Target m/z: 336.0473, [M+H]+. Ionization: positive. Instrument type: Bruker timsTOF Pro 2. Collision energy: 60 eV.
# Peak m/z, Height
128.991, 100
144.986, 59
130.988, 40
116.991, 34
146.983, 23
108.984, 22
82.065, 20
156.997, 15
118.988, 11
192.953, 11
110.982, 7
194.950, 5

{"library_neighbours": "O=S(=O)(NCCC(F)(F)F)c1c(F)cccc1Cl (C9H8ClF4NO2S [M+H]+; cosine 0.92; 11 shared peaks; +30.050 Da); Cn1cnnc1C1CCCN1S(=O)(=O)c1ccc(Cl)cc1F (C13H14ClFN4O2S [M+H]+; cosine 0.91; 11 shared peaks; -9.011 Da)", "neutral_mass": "335.0394", "formula": "C13H15ClFNO4S", "smiles": "COC(=O)C1CCN(S(=O)(=O)c2ccc(Cl)cc2F)CC1"}
